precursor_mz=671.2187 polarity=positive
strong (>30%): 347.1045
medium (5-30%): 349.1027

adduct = [2M+Na]+
formula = C15H20N2O4S
precursor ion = C30H40N4NaO8S2+
instrument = Bruker timsTOF Pro 2
collision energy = 40 eV
ccs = 261.3
